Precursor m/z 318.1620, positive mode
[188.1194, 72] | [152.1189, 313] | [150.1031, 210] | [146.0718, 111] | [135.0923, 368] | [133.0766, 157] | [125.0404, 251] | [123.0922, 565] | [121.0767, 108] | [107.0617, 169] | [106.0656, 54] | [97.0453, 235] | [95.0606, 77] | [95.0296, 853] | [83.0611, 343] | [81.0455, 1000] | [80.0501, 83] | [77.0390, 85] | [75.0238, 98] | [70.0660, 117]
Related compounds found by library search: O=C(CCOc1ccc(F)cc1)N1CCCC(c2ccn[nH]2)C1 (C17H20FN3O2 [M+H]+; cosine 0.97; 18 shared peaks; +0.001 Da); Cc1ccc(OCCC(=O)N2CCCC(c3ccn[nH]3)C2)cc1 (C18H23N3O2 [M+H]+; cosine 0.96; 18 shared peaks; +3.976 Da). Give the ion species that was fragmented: [M+H]+. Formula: C17H20FN3O2. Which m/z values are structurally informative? 77.0390 = phenyl. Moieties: amide, benzene ring, piperidine, pyrazole, aryl fluoride. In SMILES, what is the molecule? C(COc1cccc(F)c1)C(=O)N1CCCC(c2ccn[nH]2)C1. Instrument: Bruker timsTOF Pro 2. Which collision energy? 60 eV. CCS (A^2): 163.7.
